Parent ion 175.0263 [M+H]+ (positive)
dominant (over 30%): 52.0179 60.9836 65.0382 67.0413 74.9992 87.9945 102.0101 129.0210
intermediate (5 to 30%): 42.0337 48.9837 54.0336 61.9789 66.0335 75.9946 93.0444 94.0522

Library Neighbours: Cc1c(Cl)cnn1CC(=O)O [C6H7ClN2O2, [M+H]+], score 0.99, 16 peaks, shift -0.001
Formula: C6H7ClN2O2
Groups: carboxylic acid, pyrazole, aryl chloride
Smiles: Cc1nn(CC(=O)O)cc1Cl
Instrument: Orbitrap ID-X
Collision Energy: 60% (normalized)
